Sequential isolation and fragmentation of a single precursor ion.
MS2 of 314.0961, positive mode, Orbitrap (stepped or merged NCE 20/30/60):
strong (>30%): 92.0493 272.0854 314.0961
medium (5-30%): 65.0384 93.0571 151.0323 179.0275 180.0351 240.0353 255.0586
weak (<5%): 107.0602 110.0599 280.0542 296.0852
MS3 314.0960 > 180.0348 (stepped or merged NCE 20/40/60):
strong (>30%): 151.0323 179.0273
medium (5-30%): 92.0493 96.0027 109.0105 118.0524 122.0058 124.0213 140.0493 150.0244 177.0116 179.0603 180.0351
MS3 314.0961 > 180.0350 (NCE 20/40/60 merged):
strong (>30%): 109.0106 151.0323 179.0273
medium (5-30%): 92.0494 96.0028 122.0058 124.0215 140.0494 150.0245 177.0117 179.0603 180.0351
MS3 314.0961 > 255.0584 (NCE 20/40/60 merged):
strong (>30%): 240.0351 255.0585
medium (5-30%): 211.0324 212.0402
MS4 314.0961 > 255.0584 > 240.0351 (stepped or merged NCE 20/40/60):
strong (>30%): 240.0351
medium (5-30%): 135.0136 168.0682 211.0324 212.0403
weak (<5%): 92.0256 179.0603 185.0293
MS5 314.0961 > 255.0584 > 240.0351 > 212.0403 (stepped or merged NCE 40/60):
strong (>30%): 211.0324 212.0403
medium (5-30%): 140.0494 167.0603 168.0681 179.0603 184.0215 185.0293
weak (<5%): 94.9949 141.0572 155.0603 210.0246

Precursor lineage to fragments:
C16H16N3O2S+ -(C8H8NO)-> C8H8N2OS+
C16H16N3O2S+ -(C8H8NO)-> C8H8N2OS+
C16H16N3O2S+ -(C2H5NO)-> C14H11N2OS+ -(CH3)-> C13H8N2OS+ -(CO)-> C12H8N2S+
Precursor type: [M+H]+
Formula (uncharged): C16H15N3O2S
Report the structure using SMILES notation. COc1cccc2sc(N(Cc3cccnc3)C(C)=O)nc12
